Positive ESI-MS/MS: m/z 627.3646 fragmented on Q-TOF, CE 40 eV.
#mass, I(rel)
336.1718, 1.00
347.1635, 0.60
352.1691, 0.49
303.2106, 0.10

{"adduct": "[2M+H]+", "formula": "C18H23N3O2"}
